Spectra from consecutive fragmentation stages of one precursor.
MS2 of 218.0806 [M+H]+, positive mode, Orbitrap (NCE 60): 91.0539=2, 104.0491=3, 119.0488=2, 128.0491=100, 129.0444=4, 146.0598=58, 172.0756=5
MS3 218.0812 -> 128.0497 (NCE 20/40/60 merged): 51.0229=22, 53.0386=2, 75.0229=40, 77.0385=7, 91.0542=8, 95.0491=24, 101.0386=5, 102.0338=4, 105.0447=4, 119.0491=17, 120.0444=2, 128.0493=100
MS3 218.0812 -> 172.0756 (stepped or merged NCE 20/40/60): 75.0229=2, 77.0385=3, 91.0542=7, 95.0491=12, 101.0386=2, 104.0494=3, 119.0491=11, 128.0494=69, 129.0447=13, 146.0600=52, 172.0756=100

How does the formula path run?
C12H12NO3+ -(C3H6O3)-> C9H6N+
C12H12NO3+ -(CH2O2)-> C11H10NO+
1. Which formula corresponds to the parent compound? C12H11NO3
2. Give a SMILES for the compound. C(=O)(O)C(C)n1ccc2ccccc2c1=O
